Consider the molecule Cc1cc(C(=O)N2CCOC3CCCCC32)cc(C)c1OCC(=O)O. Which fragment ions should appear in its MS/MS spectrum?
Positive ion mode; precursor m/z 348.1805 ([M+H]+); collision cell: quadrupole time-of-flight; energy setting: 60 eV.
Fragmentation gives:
mz = np.array([77.0385, 79.0544, 81.0697, 91.0541, 93.0697, 103.0543, 105.0701, 108.0567, 109.0653, 119.0493, 120.0572, 121.0644, 123.0802, 137.0602, 147.0687, 148.0517, 149.0602, 207.0655])
relInt = np.array([190, 62, 44, 357, 128, 55, 55, 52, 32, 80, 362, 303, 33, 171, 26, 111, 1000, 142])
annotation = ["C6H5+", "C6H7+", "C6H9+", "C7H7+", "C7H9+", "C8H7+", "C8H9+", "C7H8O+", "C7H9O+", "C8H7O+", "C8H8O+", "C8H9O+", "C8H11O+", "C8H9O2+", "C9H9NO+", "C9H8O2+", "C9H9O2+", "C11H11O4+"]
Ion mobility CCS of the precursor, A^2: 187.2
